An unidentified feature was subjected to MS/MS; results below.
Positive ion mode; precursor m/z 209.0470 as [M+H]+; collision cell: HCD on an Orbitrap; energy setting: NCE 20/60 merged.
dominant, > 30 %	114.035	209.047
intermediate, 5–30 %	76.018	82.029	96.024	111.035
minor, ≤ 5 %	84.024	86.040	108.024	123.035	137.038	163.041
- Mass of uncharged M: 208.0397
- Proposed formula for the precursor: C8H6FN4O2+
- Annotate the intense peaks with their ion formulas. 163.041 C7H4FN4+, 96.024 C5H3FN+, 76.018 C5H2N+
- What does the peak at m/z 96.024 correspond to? C5H3FN+
- Neutral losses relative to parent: CH2O2 (formic acid (or H2O + CO)) to 163.041
- Formula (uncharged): C8H5FN4O2
- What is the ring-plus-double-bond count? 8
- Which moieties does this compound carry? carboxylic acid, pyridine, aryl fluoride
- Annotated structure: O=C(O)c1ncn(-c2ncccc2F)n1
